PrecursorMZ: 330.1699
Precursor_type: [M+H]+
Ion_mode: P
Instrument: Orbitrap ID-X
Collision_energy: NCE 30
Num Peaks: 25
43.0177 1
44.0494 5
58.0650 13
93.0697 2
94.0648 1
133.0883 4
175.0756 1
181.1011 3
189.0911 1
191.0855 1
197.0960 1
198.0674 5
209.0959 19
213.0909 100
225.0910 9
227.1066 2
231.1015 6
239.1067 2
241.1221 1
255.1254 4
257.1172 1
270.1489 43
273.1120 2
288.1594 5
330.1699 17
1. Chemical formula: C19H23NO4
2. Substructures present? ester, methoxy, tertiary amine, benzene ring
3. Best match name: O-Acetylgalanthamine
4. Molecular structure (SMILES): COc1ccc2c3c1OC1CC(OC(C)=O)C=CC31CCN(C)C2
5. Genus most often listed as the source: Narcissus
